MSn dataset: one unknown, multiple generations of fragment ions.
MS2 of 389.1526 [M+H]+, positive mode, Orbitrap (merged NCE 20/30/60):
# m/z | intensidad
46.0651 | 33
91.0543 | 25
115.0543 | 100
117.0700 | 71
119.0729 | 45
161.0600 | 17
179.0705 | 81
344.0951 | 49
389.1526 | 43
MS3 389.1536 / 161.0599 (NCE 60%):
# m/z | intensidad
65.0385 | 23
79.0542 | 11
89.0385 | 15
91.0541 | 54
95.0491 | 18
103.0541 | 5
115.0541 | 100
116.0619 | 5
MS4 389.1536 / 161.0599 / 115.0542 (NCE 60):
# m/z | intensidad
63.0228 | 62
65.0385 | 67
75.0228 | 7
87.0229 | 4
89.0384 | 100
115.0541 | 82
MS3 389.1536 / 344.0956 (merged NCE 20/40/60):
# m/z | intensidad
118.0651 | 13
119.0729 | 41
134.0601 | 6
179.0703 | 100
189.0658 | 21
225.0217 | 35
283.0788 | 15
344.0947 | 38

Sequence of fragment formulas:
C20H25N2O4S+, minus C10H16N2O2S gives C10H9O2+, minus CH2O2 gives C9H7+
C20H25N2O4S+, minus C2H7N gives C18H18NO4S+
formula: C20H24N2O4S
smiles: CN(C)C(CNS(=O)(=O)c1cc(C(=O)O)cc2c1CCC2)c1ccccc1
